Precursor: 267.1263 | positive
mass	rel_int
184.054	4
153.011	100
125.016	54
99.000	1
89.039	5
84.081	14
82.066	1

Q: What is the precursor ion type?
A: [M+H]+
Q: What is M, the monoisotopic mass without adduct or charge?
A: 266.1186
Q: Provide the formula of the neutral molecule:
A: C14H19ClN2O
Q: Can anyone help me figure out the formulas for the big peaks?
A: 184.054 C9H11ClNO+, 153.011 C8H6ClO+, 125.016 C7H6Cl+, 89.039 C7H5+, 84.081 C5H10N+
Q: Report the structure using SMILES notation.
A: Cc1cc(C(=O)N(C)C2CCNCC2)ccc1Cl
Q: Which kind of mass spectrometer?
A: Bruker timsTOF Pro 2
Q: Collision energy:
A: 40 eV
Q: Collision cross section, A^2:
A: 166.6
